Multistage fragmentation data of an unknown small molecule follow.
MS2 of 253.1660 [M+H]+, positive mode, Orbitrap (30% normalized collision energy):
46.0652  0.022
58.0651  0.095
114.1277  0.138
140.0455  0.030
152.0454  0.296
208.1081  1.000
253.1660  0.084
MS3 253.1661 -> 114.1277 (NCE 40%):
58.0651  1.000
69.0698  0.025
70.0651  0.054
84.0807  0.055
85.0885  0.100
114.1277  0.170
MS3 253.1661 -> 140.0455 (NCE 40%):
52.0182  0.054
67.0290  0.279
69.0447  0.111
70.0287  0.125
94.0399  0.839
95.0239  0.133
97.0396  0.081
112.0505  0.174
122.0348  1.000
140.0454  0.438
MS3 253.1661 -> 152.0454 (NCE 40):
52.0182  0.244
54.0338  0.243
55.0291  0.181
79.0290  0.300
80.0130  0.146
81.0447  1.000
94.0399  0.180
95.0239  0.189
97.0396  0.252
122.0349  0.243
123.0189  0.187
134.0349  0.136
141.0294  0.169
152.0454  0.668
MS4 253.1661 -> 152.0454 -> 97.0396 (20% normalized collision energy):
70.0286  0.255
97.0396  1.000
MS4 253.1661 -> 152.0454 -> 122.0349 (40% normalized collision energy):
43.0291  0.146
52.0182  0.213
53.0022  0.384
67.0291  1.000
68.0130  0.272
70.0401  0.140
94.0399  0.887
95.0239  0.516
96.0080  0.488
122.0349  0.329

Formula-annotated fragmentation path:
C12H21N4O2+ -(C5H5N3O2)-> C7H16N+
C12H21N4O2+ -(C7H15N)-> C5H6N3O2+
C12H21N4O2+ -(C6H15N)-> C6H6N3O2+ -(C2HNO)-> C4H5N2O+
C12H21N4O2+ -(C6H15N)-> C6H6N3O2+ -(CH2O)-> C5H4N3O+
formula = C12H20N4O2
smiles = CN(C)CC(C)(C)CNc1ncc(C(=O)O)cn1
